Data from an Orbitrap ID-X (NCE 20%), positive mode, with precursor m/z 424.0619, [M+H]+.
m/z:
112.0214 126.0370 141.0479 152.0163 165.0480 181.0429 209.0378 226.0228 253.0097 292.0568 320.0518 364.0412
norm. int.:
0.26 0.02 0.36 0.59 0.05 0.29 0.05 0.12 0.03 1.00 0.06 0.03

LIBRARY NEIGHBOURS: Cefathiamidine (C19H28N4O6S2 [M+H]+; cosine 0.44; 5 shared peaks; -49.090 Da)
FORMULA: C17H17N3O6S2
GROUPS: carboxylic acid, ester, amide, lactam, thioether, pyridine
SMILES: CC(=O)OCC1=C(C(=O)O)N2C(=O)C(NC(=O)CSc3ccncc3)C2SC1
NAME: cephapirin
